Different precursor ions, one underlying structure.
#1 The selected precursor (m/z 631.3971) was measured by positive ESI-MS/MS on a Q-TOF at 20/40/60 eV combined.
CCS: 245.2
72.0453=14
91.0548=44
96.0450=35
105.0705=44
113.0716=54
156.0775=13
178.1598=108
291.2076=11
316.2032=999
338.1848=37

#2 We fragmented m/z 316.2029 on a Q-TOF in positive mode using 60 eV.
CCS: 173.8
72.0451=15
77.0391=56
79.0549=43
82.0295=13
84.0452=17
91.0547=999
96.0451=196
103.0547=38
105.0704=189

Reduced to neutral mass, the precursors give 315.1949 from 631.3971 as [2M+H]+, 315.1956 from 316.2029 as [M+H]+.
1. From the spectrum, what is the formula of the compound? C18H25N3O2
2. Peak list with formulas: from the [M+H]+ precursor, 105.0704 C8H9+; 96.0451 C5H6NO+; 91.0547 C7H7+; 79.0549 C6H7+; 77.0391 C6H5+
3. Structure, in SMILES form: Cc1cc(CNC(=O)NCC(Cc2ccccc2)C(C)C)on1
